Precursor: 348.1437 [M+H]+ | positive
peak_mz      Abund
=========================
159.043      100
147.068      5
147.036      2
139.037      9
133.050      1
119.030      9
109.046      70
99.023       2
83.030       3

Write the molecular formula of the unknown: C17H16F3N5
Looking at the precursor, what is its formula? C17H17F3N5+
Calculate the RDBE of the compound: 11
Propose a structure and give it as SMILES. N#Cc1nccnc1N1CCN(Cc2ccc(C(F)(F)F)cc2)CC1
What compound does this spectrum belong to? 3-(4-{[4-(trifluoromethyl)phenyl]methyl}piperazin-1-yl)pyrazine-2-carbonitrile
Instrument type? Bruker timsTOF Pro 2
CE: 60 eV
Collision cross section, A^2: 184.0
